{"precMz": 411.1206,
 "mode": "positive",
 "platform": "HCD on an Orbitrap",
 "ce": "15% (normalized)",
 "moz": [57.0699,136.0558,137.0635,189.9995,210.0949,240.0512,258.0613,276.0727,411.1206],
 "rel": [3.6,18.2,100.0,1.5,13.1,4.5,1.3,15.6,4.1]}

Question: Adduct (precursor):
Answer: [M+H]+
Question: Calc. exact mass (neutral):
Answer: 410.1134
Question: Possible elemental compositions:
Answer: C19H23FN2O3S2 (-0.2 ppm), C12H25Cl2FN4O6 (-0.5 ppm), C15H26ClF3O5S (-2.0 ppm), C11H20Cl2F4N8 (+2.2 ppm), C14H24ClN4O6P (+2.7 ppm); 110 CHNOPSFCl formulas within 5 ppm
Question: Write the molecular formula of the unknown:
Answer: C19H23FN2O3S2
Question: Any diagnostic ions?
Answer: 57.0699 = butyl cation
Question: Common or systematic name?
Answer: N-(2-{5-[(5-fluoro-2,3-dihydro-1H-indol-1-yl)sulfonyl]thiophen-2-yl}ethyl)-2,2-dimethylpropanamide
Question: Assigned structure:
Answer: CC(C)(C)C(=O)NCCc1ccc(S(=O)(=O)N2CCc3cc(F)ccc32)s1
